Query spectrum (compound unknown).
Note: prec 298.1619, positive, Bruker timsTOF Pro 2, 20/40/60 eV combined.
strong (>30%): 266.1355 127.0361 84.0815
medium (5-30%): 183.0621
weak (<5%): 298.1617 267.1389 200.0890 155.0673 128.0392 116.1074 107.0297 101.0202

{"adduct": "[M+H]+", "formula": "C16H21F2NO2", "smiles": "COCC1CCC1NC(=O)CCCc1cc(F)ccc1F", "name": "4-(2,5-difluorophenyl)-N-[(1R,2S)-2-(methoxymethyl)cyclobutyl]butanamide"}
